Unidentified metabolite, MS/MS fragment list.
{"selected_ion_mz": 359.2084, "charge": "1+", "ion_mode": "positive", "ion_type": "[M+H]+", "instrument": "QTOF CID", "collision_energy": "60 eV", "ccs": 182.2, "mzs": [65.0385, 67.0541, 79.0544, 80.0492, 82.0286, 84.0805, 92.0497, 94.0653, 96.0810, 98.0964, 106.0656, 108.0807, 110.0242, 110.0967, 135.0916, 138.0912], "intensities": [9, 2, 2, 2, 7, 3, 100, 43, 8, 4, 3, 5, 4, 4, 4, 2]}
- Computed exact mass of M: 358.2005
- Any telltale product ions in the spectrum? 84.0805 = tetrahydropyridinium (piperidine type)
- So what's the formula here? C19H26N4O3
- Which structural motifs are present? amide, methoxy, tertiary amine, pyridine, piperidine
- What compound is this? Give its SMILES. c1ncccc1CN(C)CC1CCCN(C(=O)c2conc2COC)C1
